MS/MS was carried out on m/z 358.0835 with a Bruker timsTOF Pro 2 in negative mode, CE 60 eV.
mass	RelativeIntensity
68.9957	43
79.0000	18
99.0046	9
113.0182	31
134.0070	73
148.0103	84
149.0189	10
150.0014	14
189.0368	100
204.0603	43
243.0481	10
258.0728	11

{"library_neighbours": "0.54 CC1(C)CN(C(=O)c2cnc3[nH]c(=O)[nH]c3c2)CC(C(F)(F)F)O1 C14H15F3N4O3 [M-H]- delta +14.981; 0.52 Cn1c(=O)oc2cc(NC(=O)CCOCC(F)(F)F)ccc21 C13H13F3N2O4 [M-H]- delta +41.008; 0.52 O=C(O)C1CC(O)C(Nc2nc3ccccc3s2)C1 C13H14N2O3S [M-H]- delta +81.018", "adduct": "[M-H]-", "candidate_formulas": "C10H17ClF3N7S (+0.3 ppm), C15H16F3N3O2S (-2.1 ppm), C18H12F3N3O2 (+7.3 ppm), C16H9N9O2 (+8.0 ppm), C8H10F5N9O2 (+8.4 ppm); 108 CHNOPSFCl formulas within 10 ppm", "formula": "C15H16F3N3O2S", "smiles": "CC(OCC(F)(F)F)C(=O)Nc1ccccc1Sc1nccn1C"}
